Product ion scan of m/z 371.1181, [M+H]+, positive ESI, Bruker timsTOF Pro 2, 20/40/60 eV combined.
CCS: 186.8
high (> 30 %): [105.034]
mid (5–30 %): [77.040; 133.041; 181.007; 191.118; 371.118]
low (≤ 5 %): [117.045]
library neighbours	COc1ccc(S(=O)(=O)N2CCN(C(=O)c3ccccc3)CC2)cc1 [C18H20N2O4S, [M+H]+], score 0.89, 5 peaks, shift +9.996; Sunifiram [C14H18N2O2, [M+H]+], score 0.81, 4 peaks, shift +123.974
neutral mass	370.1100
formula	C18H18N4O3S
fragments	191.118 C11H15N2O+, 181.007 C7H5N2O2S+, 117.045 C7H5N2+, 105.034 C7H5O+, 77.040 C6H5+
diagnostic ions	105.034 = benzoyl; 77.040 = phenyl
smiles	O=C(c1ccccc1)N1CCN(S(=O)(=O)c2c[nH]c3ncccc23)CC1
